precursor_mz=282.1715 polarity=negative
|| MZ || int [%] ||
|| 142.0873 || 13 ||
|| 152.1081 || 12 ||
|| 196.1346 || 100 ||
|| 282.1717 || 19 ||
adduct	[M-H]-
neutral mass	283.1784
candidate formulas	C8H25N7O2S (-0.9 ppm), C15H25NO4 (+1.5 ppm), C12H26FNO5 (-2.6 ppm), C15H26ClN3 (-9.7 ppm); 11 CHNOPSFCl formulas within 10 ppm
formula	C15H25NO4
groups	carboxylic acid, amide
smiles	C1(N(CC(C)C(=O)O)C(=O)C2C(C)OC(C)C2C)CC1
instrument	Bruker timsTOF Pro 2
collision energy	20 eV
ccs	169.4
